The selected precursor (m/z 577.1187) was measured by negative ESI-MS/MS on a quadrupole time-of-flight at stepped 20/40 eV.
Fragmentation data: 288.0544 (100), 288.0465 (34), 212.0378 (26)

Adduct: [2M-H]-
Formula: C11H15NO6S
Name: 3-methoxy-2-(2-methoxybenzenesulfonamido)propanoic acid
Smiles: COCC(NS(=O)(=O)c1ccccc1OC)C(=O)O
